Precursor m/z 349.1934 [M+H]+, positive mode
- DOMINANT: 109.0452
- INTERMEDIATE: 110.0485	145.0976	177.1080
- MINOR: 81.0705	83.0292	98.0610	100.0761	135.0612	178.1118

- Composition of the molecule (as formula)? C19H25FN2O3
- Give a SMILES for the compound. NC(=O)C1(O)CCN(C(=O)C2(c3ccc(F)cc3)CCCCC2)CC1
- Identify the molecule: 1-[1-(4-fluorophenyl)cyclohexanecarbonyl]-4-hydroxypiperidine-4-carboxamide
- Instrument: Bruker timsTOF Pro 2
- Which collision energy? 40 eV
- Collision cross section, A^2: 177.2
